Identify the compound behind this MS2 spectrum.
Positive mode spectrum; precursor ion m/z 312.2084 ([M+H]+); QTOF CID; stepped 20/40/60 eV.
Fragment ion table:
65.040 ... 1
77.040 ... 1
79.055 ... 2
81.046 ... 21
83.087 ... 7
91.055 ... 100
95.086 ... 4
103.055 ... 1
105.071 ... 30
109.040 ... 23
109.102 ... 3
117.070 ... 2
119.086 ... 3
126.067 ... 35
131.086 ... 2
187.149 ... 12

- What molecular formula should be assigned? C19H25N3O
- Identify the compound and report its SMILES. O=C(Cc1ccn[nH]1)NC(CC1CCCCC1)c1ccccc1
